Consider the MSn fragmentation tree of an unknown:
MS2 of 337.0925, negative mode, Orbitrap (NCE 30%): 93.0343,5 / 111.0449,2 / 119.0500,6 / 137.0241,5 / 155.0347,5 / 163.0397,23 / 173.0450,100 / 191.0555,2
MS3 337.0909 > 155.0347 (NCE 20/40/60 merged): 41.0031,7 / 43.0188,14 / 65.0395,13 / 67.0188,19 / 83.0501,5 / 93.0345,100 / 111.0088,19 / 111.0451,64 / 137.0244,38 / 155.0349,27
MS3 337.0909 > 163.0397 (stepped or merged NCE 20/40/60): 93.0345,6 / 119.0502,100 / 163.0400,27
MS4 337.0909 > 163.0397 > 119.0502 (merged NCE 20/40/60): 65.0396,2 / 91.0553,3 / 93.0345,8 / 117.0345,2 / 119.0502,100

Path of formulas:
C16H17O8- -(C9H10O4)-> C7H7O4-
C16H17O8- -(C7H10O5)-> C9H7O3- -(CO2)-> C8H7O-
Adduct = [M-H]-
Formula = C16H18O8
Class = Organooxygen compounds / Alcohols and polyols
Name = 4-p-Coumaroylquinic acid
Smiles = O=C(C=Cc1ccc(O)cc1)OC1C(O)CC(O)(C(=O)O)CC1O
